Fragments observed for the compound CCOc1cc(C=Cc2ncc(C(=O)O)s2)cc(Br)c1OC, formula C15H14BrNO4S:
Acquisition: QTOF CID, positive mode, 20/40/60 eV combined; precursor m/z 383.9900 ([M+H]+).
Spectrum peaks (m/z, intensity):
- mz:383.990 h:100
- mz:304.065 h:36
- mz:276.033 h:29
- mz:261.010 h:15
- mz:353.944 h:15
- mz:339.929 h:13
- mz:246.023 h:12
- mz:218.027 h:9
- mz:233.015 h:8
- mz:274.018 h:7
- mz:230.028 h:6
- mz:323.933 h:6
